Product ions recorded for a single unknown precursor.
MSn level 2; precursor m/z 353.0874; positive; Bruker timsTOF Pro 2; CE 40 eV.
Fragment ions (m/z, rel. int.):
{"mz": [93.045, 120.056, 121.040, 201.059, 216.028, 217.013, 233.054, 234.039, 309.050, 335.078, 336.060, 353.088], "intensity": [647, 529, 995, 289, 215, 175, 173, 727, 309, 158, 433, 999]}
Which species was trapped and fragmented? [M+H]+. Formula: C18H13FN4OS. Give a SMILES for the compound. Cc1sc2nc(Cc3ccncn3)[nH]c(=O)c2c1-c1ccc(F)cc1. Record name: 5-(4-fluorophenyl)-6-methyl-2-[(pyrimidin-4-yl)methyl]-3H,4H-thieno[2,3-d]pyrimidin-4-one.
